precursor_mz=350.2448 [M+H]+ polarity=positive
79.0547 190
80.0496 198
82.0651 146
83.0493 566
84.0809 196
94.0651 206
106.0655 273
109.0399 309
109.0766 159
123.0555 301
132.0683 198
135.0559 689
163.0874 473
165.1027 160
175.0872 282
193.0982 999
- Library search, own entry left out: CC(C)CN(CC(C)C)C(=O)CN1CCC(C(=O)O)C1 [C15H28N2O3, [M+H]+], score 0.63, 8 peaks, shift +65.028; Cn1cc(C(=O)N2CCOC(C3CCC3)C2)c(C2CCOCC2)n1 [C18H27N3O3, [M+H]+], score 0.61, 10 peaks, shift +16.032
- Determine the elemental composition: C19H31N3O3
- Rings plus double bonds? 6
- Report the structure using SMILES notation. CC(C)COC1CCN(C(=O)c2cc(C3CCOCC3)nn2C)CC1
- Which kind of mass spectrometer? Bruker timsTOF Pro 2
- Which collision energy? 60 eV
- Collision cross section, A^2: 197.3
